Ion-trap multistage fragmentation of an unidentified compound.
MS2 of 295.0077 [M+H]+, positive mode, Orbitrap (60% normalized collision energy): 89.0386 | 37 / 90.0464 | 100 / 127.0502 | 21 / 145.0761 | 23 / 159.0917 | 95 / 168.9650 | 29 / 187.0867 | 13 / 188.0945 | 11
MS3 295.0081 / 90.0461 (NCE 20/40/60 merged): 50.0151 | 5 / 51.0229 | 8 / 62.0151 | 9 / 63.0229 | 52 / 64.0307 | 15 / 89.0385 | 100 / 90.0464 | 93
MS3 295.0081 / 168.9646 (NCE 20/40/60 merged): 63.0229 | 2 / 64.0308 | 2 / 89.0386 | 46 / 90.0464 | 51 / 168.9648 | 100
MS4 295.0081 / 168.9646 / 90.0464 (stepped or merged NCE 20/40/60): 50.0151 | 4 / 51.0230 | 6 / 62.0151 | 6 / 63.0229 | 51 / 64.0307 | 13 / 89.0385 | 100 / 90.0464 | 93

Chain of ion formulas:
C12H12BrN2O2+, minus C5H6BrN2O2 gives C7H6+
C12H12BrN2O2+, minus C5H6N2O2 gives C7H6Br+, minus Br gives C7H6+
Formula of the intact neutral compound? C12H11BrN2O2. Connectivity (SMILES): Cc1cc(Oc2nccn(C)c2=O)ccc1Br.
